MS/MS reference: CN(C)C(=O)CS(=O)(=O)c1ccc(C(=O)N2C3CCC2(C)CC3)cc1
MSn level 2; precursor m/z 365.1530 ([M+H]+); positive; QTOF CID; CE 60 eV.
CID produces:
"mass/charge","Relative intensity"
"95.0866","100"
"93.0710","28"
"103.0190","26"
"121.0530","19"
"120.0456","13"
"77.0396","12"
"91.0555","10"
"79.0551","9"
"67.0553","6"
"104.0267","6"
"70.0668","6"
"94.0786","5"
"140.0176","5"
"151.9935","5"
"105.0350","5"
"121.0295","4"
CCS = 188.4
